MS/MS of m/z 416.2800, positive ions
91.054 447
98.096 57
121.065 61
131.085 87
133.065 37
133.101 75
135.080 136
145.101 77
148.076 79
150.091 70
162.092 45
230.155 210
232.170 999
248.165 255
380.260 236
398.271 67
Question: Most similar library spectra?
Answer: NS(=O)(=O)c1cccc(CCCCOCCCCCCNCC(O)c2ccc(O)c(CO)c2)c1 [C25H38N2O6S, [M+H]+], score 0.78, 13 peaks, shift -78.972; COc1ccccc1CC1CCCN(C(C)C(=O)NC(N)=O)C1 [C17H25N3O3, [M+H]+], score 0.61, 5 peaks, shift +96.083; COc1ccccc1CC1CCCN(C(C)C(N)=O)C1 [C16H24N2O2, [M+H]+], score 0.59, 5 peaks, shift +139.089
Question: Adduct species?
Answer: [M+H]+
Question: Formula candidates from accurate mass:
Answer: C17H39ClFN5O3 (+0.4 ppm), C20H40F3NO2S (-1.1 ppm), C25H37NO4 (+1.1 ppm), C26H33N5 (-2.1 ppm); 19 CHNOPSFCl formulas within 5 ppm
Question: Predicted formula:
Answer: C25H37NO4
Question: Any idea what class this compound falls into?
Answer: Benzyl alcohols
Question: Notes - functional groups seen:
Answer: phenol, alcohol, secondary amine, benzene ring
Question: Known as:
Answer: salmeterol
Question: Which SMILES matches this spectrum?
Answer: OCc1cc(C(O)CNCCCCCCOCCCCc2ccccc2)ccc1O
Question: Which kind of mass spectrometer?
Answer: Orbitrap ID-X
Question: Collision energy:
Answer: 30% (normalized)
